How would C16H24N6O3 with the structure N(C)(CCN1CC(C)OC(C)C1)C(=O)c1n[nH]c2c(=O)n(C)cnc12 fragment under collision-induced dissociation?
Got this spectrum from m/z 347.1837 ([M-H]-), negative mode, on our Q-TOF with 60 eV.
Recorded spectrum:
tall, above 30% of base peak: 149.047 [C6H5N4O-]; 120.044; 120.033
medium, 5-30%: 204.056; 190.078; 190.073 [C8H8N5O-]; 162.055; 162.051; 160.041; 147.029 [C6H3N4O-]; 134.023; 106.028; 93.024; 91.032
short, below 5%: 176.035; 65.016
